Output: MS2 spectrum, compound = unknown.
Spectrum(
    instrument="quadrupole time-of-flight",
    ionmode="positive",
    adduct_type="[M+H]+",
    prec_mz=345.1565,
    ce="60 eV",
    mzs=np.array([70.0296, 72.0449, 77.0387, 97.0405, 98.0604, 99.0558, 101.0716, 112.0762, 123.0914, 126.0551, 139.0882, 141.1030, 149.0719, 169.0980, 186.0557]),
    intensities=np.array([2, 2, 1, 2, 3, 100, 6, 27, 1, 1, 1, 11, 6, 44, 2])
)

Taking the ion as [M+H]+, the neutral mass is 345.1565 - 1.0073 = 344.1492 Da.
60 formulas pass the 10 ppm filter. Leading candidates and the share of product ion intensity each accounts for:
C10H20N10O2S +0.2 ppm, 100%
C17H20N4O4 +2.2 ppm, 100%
C12H21ClN8O2 +4.7 ppm, 100%
C15H17FN8O -5.0 ppm, 100%
Result: C17H20N4O4 (+2.2 ppm, RDBE 10). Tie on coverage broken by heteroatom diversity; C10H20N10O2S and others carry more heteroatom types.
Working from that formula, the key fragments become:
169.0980 C8H13N2O2+, loss of C9H8N2O2
149.0719 C8H9N2O+, loss of C9H12N2O3
141.1030 C7H13N2O+, loss of C10H8N2O3
112.0762 C6H10NO+, loss of C11H11N3O3
101.0716 C4H9N2O+, loss of C13H12N2O3
99.0558 C4H7N2O+, loss of C13H14N2O3
Candidate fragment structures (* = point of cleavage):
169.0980 *CCCC(=O)N1CCNC(=O)C1
101.0716 *N1CCNC(=O)C1
99.0558 *N1CCNC(=O)C1
This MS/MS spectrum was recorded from COc1ccc(-c2noc(CCCC(=O)N3CCNC(=O)C3)n2)cc1, which has the formula C17H20N4O4.
